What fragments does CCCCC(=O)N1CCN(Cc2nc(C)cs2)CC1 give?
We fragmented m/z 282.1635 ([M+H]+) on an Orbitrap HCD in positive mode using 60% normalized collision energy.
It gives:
44.049 = 0.06; 56.049 = 0.17; 57.070 = 0.29; 70.065 = 0.23; 72.002 = 0.04; 82.065 = 0.05; 84.068 = 0.05; 85.064 = 0.06; 99.091 = 1.00; 112.021 = 0.15; 128.107 = 0.06; 154.122 = 0.04
